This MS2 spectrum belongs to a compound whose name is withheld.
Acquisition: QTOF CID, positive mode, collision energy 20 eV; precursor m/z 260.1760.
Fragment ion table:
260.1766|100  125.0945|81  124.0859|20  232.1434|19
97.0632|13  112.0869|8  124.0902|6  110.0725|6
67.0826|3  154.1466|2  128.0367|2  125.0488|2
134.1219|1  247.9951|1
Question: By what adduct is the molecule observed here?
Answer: [M+H]+
Question: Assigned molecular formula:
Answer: C15H21N3O
Question: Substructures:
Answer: benzene ring
Question: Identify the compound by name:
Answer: 4-ethyl-3-[(2-ethyl-5-methylphenoxy)methyl]-5-methyl-4H-1,2,4-triazole
Question: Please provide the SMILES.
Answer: CCc1ccc(C)cc1OCc1nnc(C)n1CC
